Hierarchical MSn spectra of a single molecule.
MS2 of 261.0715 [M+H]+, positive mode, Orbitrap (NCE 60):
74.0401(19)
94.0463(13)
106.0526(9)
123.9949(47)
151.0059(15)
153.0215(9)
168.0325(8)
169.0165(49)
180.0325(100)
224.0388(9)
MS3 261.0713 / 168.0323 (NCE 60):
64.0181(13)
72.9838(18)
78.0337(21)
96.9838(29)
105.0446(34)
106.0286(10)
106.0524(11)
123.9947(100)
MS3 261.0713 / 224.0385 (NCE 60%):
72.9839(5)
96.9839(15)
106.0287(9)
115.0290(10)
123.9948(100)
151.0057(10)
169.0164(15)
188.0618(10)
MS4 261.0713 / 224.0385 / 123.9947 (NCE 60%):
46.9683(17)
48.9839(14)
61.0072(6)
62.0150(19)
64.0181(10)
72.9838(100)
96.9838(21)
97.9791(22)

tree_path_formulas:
C10H12ClF2N4+, minus C3H5F2N gives C7H7ClN3+
C10H12ClF2N4+, minus FH4N gives C10H8ClFN3+, minus C4H5FN2 gives C6H3ClN+
1. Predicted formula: C10H11ClF2N4
2. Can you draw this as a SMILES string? Cc1nc(NCC(F)(F)CN)c(Cl)cc1C#N
